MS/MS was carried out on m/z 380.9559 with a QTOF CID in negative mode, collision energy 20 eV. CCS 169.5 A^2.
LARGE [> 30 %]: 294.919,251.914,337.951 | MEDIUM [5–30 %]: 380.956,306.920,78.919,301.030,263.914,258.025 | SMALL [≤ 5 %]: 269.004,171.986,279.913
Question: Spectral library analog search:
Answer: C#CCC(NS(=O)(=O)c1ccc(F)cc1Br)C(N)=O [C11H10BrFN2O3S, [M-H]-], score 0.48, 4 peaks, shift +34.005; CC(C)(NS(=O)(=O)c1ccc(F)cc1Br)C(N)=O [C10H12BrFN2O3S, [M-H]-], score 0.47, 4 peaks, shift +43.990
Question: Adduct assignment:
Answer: [M-H]-
Question: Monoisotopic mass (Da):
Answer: 381.9634
Question: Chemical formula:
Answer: C11H12BrFN2O5S
Question: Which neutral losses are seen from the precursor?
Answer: CHNO (isocyanic acid) to 337.951
Question: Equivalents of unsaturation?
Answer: 6
Question: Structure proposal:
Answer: COC(=O)CCNS(=O)(=O)c1cc(C(N)=O)c(F)cc1Br
Question: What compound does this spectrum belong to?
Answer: methyl 3-(2-bromo-5-carbamoyl-4-fluorobenzenesulfonamido)propanoate
